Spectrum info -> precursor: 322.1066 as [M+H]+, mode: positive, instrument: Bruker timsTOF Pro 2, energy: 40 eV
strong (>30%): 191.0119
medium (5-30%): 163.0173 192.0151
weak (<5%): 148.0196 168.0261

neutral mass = 321.0988
precursor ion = C14H16F4NO3+
fragments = 191.0119 C8H3F4O+, 148.0196 C8H3FNO+
formula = C14H15F4NO3
rdbe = 6
groups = amide; alcohol; benzene ring; morpholine; trifluoromethyl; aryl fluoride
smiles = c1cc(C(=O)N2CC(CO)OCC2C)c(C(F)(F)F)cc1F
